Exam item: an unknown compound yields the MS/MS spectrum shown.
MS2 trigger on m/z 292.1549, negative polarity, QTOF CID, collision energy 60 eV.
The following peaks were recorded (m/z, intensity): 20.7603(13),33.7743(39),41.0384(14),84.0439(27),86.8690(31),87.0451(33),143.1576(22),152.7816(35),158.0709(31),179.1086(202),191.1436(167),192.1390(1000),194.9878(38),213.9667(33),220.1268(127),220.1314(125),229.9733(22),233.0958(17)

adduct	[M-H]-
formula	C16H23NO4
smiles	O=C(O)C1CC(O)CN1C(=O)C12CC3CC(CC(C3)C1)C2
